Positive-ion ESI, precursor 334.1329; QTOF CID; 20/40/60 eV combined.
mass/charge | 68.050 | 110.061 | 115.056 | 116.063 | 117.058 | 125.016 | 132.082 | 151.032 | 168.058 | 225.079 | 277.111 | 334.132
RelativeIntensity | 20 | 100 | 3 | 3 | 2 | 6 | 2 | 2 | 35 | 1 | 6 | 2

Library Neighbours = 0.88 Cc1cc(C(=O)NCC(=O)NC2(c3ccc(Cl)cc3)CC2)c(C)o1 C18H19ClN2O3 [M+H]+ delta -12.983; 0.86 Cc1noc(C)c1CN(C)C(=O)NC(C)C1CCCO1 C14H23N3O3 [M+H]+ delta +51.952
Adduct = [M+H]+
Neutral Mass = 333.1244
Formula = C17H20ClN3O2
Precursor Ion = C17H21ClN3O2+
Smiles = c1cccc(Cl)c1C1CC1NC(=O)N(C)Cc1c(C)noc1C
